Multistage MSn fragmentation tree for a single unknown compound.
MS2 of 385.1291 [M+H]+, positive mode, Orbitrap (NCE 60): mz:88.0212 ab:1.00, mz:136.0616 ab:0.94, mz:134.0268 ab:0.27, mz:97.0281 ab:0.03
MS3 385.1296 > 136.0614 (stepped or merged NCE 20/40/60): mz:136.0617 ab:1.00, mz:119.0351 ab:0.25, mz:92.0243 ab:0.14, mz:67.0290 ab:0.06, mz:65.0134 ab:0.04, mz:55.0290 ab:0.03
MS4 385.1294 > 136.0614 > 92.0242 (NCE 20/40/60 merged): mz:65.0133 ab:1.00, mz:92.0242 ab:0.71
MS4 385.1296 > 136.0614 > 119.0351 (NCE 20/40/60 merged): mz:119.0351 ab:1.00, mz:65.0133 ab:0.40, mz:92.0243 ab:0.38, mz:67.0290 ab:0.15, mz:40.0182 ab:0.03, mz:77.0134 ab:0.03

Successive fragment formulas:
C14H21N6O5S+ -(C9H15NO5S)-> C5H6N5+ -(CH4N2)-> C4H2N3+
C14H21N6O5S+ -(C9H15NO5S)-> C5H6N5+ -(H3N)-> C5H3N4+
From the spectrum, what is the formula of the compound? C14H20N6O5S
Name: S-adenosylhomocysteine
Connectivity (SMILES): Nc1ncnc2c1ncn2C1OC(CSCCC(N)C(=O)O)C(O)C1O
What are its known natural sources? Homo sapiens, Arabidopsis thaliana
